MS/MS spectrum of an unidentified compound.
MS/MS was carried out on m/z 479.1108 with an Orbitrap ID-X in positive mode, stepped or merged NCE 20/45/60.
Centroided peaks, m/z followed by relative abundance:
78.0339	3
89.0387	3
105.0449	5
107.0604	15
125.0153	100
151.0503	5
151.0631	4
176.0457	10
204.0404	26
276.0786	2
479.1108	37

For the [M+H]+ case the neutral comes to 479.1108 - 1.0073 = 478.1035 Da.
Formula: C24H19ClN4O5, -1.8 ppm, RDBE 17 (one of 225 candidates at 5 ppm).
Which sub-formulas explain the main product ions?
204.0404 C9H6N3O3+, loss of C15H14ClNO2
176.0457 C8H6N3O2+, loss of C16H14ClNO3
125.0153 C7H6Cl+, loss of C17H14N4O5; chlorobenzyl
78.0339 C5H4N+, loss of C19H16ClN3O5
Output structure C(C(=O)Nc1ccc2c(c1)OCCO2)n1c(=O)n(Cc2ccc(Cl)cc2)c(=O)c2ncccc21, formula C24H19ClN4O5.
